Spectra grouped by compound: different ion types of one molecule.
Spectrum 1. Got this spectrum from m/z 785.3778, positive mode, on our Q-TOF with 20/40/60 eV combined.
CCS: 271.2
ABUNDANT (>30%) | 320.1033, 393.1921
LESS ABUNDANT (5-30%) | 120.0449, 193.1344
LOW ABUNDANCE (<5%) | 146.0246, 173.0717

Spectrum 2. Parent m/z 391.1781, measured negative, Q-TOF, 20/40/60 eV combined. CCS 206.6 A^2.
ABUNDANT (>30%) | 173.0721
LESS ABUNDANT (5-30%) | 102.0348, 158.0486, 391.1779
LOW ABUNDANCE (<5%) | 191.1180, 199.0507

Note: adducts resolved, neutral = 392.1853 from 785.3778 as [2M+H]+; 392.1854 from 391.1781 as [M-H]-.
- MolecularFormula: C22H24N4O3
- Annotate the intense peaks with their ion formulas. from the [M-H]- precursor, 199.0507 C11H7N2O2-; 173.0721 C10H9N2O-; 158.0486 C9H6N2O-; 102.0348 C7H4N-
- SMILES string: CCN(CC)C(=O)c1ccc(NC(=O)Cc2nn(C)c(=O)c3ccccc23)cc1
- Record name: N,N-diethyl-4-[2-(3-methyl-4-oxo-3,4-dihydrophthalazin-1-yl)acetamido]benzamide
